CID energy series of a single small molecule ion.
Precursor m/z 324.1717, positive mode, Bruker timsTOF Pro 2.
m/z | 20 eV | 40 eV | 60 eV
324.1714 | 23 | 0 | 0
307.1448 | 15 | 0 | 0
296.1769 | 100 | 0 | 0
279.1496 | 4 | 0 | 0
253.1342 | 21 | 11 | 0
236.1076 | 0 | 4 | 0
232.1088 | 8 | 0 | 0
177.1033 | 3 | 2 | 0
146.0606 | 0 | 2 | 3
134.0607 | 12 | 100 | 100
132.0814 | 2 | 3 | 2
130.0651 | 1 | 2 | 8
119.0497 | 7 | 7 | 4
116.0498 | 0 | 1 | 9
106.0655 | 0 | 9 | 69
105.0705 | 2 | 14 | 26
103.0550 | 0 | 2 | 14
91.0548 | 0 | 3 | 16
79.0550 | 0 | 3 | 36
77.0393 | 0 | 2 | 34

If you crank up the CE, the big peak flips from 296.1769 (C18H22N3O+) to 134.0607 (C8H8NO+).
Question: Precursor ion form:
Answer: [M+H]+
Question: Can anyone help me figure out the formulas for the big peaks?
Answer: 307.1448 C19H19N2O2+, 296.1769 C18H22N3O+, 253.1342 C16H17N2O+, 134.0607 C8H8NO+, 106.0655 C7H8N+, 105.0705 C8H9+, 103.0550 C8H7+, 91.0548 C7H7+
Question: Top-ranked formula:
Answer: C19H21N3O2
Question: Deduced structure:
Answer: Cc1ccccc1C1C(=O)NCCN1Cc1cccc(C(N)=O)c1
